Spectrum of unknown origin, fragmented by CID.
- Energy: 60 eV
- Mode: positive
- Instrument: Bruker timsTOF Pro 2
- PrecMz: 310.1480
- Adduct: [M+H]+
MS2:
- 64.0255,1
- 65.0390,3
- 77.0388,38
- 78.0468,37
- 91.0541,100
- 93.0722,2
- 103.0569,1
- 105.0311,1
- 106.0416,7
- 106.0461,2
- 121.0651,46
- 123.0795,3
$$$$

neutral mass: 309.1399
precursor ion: C16H24NO3S+
fragments: 121.0651 C8H9O+, 106.0416 C7H6O+, 91.0541 C7H7+, 78.0468 C6H6+, 77.0388 C6H5+
diagnostic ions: 91.0541 = benzyl/tropylium, 77.0388 = phenyl
formula: C16H23NO3S
rdbe: 6
groups: amide, methoxy, thioether, benzene ring
smiles: COc1ccc(OC)c(CN(C(=O)C(C)SC)C2CC2)c1
name: N-cyclopropyl-N-[(2,5-dimethoxyphenyl)methyl]-2-(methylsulfanyl)propanamide
